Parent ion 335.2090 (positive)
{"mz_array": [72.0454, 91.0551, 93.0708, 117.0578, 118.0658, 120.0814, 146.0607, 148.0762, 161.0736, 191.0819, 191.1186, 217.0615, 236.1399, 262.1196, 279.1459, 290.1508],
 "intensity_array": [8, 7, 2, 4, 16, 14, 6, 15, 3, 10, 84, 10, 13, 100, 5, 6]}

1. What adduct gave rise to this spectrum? [M+H]+
2. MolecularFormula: C17H26N4O3
3. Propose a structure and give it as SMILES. Cc1ccc(C(=O)N(C)C)cc1NCC(=O)NC(=O)NC(C)(C)C
4. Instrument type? Bruker timsTOF Pro 2
5. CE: 20/40/60 eV combined
6. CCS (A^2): 179.9
